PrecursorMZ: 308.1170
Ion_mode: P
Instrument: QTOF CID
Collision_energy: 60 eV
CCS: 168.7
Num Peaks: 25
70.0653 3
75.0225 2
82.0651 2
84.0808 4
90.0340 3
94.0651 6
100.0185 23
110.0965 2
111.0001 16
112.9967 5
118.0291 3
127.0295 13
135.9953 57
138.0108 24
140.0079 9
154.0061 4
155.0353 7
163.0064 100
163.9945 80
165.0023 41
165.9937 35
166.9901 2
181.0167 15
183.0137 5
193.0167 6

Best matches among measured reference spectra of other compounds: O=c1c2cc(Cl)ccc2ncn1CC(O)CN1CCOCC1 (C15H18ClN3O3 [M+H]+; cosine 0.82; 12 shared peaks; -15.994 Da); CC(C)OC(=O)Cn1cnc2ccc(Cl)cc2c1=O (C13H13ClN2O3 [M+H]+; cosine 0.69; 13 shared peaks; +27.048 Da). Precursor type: [M+H]+. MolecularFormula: C15H18ClN3O2. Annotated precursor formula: C15H19ClN3O2+. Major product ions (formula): 193.0167 C9H6ClN2O+, 181.0167 C8H6ClN2O+, 163.0064 C8H4ClN2+, 127.0295 C8H3N2+, 94.0651 C6H8N+. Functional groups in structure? alcohol, tertiary amine, benzene ring, pyrimidine, aryl chloride. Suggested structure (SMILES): c12cccc(Cl)c1ncn(CC(O)CN(C)C1CC1)c2=O.
